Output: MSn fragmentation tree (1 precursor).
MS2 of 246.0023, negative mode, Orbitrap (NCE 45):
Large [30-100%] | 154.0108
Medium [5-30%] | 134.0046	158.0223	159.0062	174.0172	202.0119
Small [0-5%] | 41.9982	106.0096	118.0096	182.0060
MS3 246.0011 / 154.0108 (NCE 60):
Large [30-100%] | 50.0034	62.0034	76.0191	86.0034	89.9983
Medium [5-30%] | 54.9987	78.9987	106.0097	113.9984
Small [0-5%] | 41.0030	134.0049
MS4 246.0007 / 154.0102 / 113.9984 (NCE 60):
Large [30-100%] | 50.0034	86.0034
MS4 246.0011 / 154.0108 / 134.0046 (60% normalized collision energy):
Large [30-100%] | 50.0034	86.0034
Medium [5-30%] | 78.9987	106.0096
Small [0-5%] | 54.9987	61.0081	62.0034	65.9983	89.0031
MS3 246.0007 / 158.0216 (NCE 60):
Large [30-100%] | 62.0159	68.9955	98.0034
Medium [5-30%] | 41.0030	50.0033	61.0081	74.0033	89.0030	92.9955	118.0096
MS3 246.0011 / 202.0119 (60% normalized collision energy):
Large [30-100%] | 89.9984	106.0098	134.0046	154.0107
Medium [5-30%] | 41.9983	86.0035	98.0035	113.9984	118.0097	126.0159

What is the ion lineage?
C9H3F3NO4-, minus C2HFO3 gives C7H2F2NO-, minus FH gives C7HFNO-
C9H3F3NO4-, minus C2O4 gives C7H3F3N-
C9H3F3NO4-, minus CO2 gives C8H3F3NO2-
What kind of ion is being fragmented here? [M-H]-. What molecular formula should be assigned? C9H4F3NO4. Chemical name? 6-oxo-4-(trifluoromethyl)-6H,7H-furo[2,3-b]pyridine-2-carboxylic acid. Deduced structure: O=C(O)c1cc2c(C(F)(F)F)cc(=O)[nH]c2o1.
